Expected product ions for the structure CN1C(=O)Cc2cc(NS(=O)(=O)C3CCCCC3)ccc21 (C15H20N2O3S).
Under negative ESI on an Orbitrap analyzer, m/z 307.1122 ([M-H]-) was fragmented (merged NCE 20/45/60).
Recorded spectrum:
79.957,4 / 146.049,16 / 159.057,4 / 160.064,51
161.072,28 / 224.025,10 / 307.112,100
